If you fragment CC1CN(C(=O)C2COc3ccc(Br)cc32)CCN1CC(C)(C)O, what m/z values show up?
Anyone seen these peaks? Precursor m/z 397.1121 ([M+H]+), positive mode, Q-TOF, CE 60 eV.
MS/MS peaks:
[
118.042 | 100
112.077 | 12
196.961 | 9
98.096 | 6
89.040 | 5
308.027 | 5
222.939 | 3
90.046 | 3
168.966 | 3
112.113 | 3
]
CCS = 182.3
